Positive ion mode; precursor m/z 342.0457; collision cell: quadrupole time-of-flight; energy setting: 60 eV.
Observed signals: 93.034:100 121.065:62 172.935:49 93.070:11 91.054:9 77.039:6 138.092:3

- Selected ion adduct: [M+H]+
- Which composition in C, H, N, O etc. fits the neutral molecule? C13H16BrN3O3
- What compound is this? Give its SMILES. COC(=O)C1C2CCC(C2)C1NC(=O)c1[nH]ncc1Br
